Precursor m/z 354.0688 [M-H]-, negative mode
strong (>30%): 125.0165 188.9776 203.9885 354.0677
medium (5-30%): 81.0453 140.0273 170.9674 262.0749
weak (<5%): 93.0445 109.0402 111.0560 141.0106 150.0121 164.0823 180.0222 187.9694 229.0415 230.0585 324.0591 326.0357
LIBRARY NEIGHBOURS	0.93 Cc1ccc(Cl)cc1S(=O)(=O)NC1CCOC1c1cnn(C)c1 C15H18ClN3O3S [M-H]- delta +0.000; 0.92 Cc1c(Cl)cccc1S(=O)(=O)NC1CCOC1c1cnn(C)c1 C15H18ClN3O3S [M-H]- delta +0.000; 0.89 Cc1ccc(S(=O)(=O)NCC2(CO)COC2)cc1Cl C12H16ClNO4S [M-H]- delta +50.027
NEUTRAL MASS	355.0757
FORMULA	C15H18ClN3O3S
FRAGMENTS	203.9885 C7H7ClNO2S-, 188.9776 C7H6ClO2S-, 170.9674 C7H4ClOS-, 164.0823 C8H10N3O-, 125.0165 C7H6Cl-, 81.0453 C4H5N2-
RDBE	8
GROUPS	sulfonamide; benzene ring; pyrazole; aryl chloride
SMILES	c1c(Cl)ccc(S(=O)(=O)NC2CCOC2c2cnn(C)c2)c1C
INSTRUMENT	Bruker timsTOF Pro 2
COLLISION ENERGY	40 eV
CCS	176.9
